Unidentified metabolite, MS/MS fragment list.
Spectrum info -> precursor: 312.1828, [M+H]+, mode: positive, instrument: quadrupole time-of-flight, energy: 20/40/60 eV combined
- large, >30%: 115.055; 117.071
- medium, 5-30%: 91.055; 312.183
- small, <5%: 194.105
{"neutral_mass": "311.1746", "fragments": "117.071 C9H9+; 115.055 C9H7+; 91.055 C7H7+", "diagnostic_ions": "91.055 = benzyl/tropylium", "formula": "C17H21N5O", "rdbe": "10", "groups": "amide, tertiary amine, benzene ring, piperidine", "smiles": "n1cn(C2CCCN(CC=Cc3ccccc3)C2)nc1C(N)=O", "name": "1-[1-(3-phenylprop-2-en-1-yl)piperidin-3-yl]-1H-1,2,4-triazole-3-carboxamide"}
